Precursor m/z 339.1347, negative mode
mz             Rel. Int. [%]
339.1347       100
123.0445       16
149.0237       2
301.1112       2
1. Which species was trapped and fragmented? [M-H]-
2. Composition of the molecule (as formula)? C19H20N2O4
3. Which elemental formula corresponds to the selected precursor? C19H19N2O4-
4. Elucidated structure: Cc1cc(=O)oc(C)c1C(=O)Nc1ccccc1C(=O)N1CCCC1
5. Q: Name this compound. 4,6-dimethyl-2-oxo-N-[2-(1-pyrrolidinylcarbonyl)phenyl]-2H-pyran-5-carboxamide
6. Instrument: Orbitrap ID-X
7. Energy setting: 20% (normalized)
